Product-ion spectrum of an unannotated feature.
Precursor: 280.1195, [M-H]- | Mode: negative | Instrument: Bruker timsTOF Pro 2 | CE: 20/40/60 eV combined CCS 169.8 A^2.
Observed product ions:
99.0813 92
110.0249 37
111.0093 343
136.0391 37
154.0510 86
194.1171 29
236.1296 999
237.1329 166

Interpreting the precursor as [M-H]- gives M = 280.1195 + 1.0073, i.e. 281.1268 Da.
Of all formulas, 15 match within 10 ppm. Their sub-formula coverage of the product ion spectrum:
C14H19NO5 +1.6 ppm, 91%
C12H21F2NO2S +2.4 ppm, 89%
C8H20N5O4P +5.3 ppm, 91%
C12H16FN5O2 -7.2 ppm, 91%
Tie-break: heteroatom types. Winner C14H19NO5 (+1.6 ppm, RDBE 6); runner-up C8H20N5O4P needs more element kinds.
Peak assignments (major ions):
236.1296 C13H18NO3-, loss of carbon dioxide (CO2)
154.0510 C7H8NO3-, loss of C7H10O2
136.0391 C7H6NO2-, loss of C7H12O3
111.0093 C5H3O3-, loss of C9H15NO2
110.0249 C5H4NO2-, loss of C9H14O3
99.0813 C6H11O-, loss of C8H7NO4
Fragmentation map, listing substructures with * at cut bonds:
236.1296 *c1ccc(C(=O)N2CCOCC2CC(C)C)o1
111.0093 *c1ccc(C(=O)O)o1
110.0249 *C(=O)N1CCOCC1*
99.0813 *OCC(*)CC(C)C
Verdict: CC(C)CC1COCCN1C(=O)c1ccc(C(=O)O)o1 (formula C14H19NO5).
